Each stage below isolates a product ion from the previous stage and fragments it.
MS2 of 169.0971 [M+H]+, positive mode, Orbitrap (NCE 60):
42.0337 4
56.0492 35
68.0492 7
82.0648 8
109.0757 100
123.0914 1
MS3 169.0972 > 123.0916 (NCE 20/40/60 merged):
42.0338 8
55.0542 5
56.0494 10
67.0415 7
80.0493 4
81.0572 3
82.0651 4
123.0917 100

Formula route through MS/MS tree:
C8H13N2O2+ -(CH2O2)-> C7H11N2+
formula	C8H12N2O2
smiles	Cc1c(CCC(=O)O)cnn1C
